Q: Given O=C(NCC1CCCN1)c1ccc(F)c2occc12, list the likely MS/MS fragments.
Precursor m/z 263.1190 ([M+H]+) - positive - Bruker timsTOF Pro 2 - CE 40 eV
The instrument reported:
dominant | 135.024 163.020
intermediate | 107.029
minor | 84.081 246.094
